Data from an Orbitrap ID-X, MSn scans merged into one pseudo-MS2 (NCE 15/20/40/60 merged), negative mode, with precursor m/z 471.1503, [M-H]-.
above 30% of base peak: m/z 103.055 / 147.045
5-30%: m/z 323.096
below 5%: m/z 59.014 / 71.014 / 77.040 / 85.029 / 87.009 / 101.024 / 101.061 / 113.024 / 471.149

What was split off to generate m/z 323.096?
C9H8O2
Informative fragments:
59.014 = acetate or sugar cross-ring ion
Determine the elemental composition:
C21H28O12
What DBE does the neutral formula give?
8
Compound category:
Cinnamic acids and derivatives / Cinnamic acid esters
Substructure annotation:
ester, alcohol, glycoside, benzene ring
Structure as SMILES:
C1(CO)OC(OC2(CO)OC(CO)C(OC(=O)C=Cc3ccccc3)C2O)C(O)C(O)C1O
